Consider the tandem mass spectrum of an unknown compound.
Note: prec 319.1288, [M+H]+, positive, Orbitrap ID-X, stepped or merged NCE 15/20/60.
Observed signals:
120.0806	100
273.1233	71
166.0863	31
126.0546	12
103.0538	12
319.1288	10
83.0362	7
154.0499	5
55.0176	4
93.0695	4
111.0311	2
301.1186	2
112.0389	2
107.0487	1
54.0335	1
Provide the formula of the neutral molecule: C16H18N2O5. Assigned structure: o1nc(OC)cc1CCC(=O)NC(Cc1ccccc1)C(=O)O.
